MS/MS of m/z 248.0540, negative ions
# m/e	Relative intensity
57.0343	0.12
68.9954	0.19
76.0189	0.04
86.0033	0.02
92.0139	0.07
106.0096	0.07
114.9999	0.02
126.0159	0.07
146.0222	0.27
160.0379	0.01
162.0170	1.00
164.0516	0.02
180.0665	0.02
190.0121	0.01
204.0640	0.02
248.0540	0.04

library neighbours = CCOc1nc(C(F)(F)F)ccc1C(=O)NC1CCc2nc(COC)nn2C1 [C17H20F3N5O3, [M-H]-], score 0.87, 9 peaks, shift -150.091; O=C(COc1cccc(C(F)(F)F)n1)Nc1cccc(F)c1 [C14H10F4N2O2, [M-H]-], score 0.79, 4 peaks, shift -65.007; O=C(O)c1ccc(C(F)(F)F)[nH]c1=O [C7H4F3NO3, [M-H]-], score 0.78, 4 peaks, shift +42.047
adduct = [M-H]-
neutral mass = 249.0613
candidate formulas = C10H10F3NO3 (0.0 ppm), C16H11NS (+0.2 ppm), C7H15Cl2F2N3 (+0.7 ppm), C8H12F5NS (+0.9 ppm), C5H11ClF3N5O (+3.4 ppm); 11 CHNOPSFCl formulas within 5 ppm
formula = C10H10F3NO3
smiles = c1cc(C(F)(F)F)nc(OC(C)C)c1C(=O)O
instrument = Orbitrap ID-X
collision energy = NCE 15/20/60 merged
